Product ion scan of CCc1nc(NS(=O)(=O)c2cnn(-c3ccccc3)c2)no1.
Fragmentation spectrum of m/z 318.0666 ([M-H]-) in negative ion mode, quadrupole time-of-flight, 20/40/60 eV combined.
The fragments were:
over 30%: [143.0616 [C9H7N2-] 207.0236 [C9H7N2O2S-] 247.0295 318.0666 [C13H12N5O3S-]]
5 to 30%: [92.0506 116.0506]
up to 5%: [141.0460 [C9H5N2-]]
